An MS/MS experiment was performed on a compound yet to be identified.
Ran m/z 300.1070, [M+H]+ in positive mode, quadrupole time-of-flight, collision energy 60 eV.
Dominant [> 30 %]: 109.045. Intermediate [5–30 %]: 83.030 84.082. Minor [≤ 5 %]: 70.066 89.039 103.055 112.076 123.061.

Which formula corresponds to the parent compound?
C14H18FNO3S
Molecular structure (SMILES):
O=C(CS(=O)(=O)Cc1cccc(F)c1)N1CCCCC1
